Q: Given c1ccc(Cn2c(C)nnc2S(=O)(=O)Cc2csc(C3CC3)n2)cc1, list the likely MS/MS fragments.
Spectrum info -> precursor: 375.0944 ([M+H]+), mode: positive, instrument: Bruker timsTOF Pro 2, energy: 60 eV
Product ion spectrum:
# low [≤ 5 %]
128.0628
# mid [5–30 %]
70.9963, 138.0381 [C7H8NS+]
# high [> 30 %]
91.0550 [C7H7+]
